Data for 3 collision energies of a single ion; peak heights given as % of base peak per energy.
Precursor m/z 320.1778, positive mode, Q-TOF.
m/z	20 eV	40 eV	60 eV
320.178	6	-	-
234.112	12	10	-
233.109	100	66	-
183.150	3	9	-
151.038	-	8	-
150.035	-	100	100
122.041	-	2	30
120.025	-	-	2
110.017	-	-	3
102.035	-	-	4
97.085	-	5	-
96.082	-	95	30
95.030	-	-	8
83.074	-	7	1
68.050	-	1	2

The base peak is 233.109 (C13H14FN2O+) when the collision energy is low and 150.035 (C8H5FNO+) when it is high.
Ionization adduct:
[M+H]+
What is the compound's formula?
C17H22FN3O2
Q: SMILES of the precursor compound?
CCNC(=O)CC1CCCCN1Cc1nc2ccc(F)cc2o1
